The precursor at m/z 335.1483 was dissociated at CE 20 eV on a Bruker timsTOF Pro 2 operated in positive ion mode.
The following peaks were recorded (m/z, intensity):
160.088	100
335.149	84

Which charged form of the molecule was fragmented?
[M+H]+
Which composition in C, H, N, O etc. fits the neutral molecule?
C17H17F3N4
2D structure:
Cc1cc(C)n2cc(CNc3ccccc3CC(F)(F)F)nc2n1
